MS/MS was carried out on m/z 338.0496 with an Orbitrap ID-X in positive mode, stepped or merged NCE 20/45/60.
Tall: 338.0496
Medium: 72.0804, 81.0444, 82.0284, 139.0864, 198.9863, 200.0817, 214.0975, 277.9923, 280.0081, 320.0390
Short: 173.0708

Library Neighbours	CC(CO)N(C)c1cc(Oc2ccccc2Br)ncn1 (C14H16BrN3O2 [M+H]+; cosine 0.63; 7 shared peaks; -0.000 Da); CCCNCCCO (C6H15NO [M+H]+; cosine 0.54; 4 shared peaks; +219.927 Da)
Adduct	[M+H]+
Formula	C14H16BrN3O2
Neutral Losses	H2O (water) to 320.0390
Groups	alcohol; benzene ring; pyrimidine; aryl bromide
Smiles	CC(O)CN(C)c1cc(Oc2ccccc2Br)ncn1
